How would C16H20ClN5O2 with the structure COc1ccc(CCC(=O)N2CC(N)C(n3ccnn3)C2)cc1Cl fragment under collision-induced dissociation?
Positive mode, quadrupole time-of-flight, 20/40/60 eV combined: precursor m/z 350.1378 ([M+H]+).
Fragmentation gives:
mz,intensity,formula
68.0502,38,C4H6N+
77.0391,11,C6H5+
83.0609,22,C4H7N2+
85.0766,100,C4H9N2+
97.0765,25,C5H9N2+
105.0338,13,C7H5O+
109.0766,16,C6H9N2+
126.1032,88,
154.1093,5,C6H12N5+
155.0265,92,C8H8ClO+
281.1050,18,C14H18ClN2O2+
322.1323,20,
350.1383,64,C16H21ClN5O2+
CCS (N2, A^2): 171.2
